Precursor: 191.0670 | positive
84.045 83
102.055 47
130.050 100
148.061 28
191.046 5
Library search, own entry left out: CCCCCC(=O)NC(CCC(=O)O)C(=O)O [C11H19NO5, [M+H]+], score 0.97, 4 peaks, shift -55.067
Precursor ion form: [M+H]+
How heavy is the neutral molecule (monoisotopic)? 190.0590
Which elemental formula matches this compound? C6H10N2O5
What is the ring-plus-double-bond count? 3
Substructure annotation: carboxylic acid; urea
Structure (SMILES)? OC(=O)CCC(NC(N)=O)C(=O)O
Can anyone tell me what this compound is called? Carglumic acid
MS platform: Orbitrap ID-X
Which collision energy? NCE 20%
